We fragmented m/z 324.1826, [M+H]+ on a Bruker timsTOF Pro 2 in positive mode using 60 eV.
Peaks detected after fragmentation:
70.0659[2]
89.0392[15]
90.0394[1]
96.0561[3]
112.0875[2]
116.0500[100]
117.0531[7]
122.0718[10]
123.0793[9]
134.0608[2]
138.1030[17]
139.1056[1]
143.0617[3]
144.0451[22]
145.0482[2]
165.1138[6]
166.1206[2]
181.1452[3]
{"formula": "C18H21N5O", "smiles": "CC(C)c1nnc2n1CCN(C(=O)c1cccc3cc[nH]c13)C2C"}
